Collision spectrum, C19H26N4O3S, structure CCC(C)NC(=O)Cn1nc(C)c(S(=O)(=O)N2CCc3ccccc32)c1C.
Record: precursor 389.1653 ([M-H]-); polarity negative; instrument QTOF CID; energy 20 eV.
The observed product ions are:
strong (>30%): 173.0388 290.0975 389.1658
medium (5-30%): 172.0309 272.1065
Collision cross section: 187.8
